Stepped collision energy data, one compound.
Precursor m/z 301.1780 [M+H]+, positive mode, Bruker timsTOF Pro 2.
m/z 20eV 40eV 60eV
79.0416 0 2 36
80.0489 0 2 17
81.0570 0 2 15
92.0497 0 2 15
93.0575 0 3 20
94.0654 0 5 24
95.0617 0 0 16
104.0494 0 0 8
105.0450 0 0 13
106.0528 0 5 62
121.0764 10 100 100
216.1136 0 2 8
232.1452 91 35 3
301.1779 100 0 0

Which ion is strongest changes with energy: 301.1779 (C15H21N6O+) at the low end, 121.0764 (C7H9N2+) at the high end.
{"fragments": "232.1452 C13H18N3O+; 121.0764 C7H9N2+; 106.0528 C6H6N2+; 105.0450 C6H5N2+; 95.0617 C5H7N2+; 94.0654 C6H8N+; 93.0575 C6H7N+; 92.0497 C6H6N+", "formula": "C15H20N6O", "smiles": "c1c(N(C)C)ccnc1C(=O)N1CCCC1Cn1ccnn1"}
